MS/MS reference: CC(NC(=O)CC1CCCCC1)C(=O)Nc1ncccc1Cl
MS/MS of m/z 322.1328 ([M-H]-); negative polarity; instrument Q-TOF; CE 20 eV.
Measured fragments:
Strong, 30-100%:
127.006 [C5H4ClN2-], 322.134 [C16H21ClN3O2-]
Medium, 5-30%:
194.119 [C11H16NO2-], 198.044 [C8H9ClN3O-]
Weak, 0-5%:
91.030 [C5H3N2-]
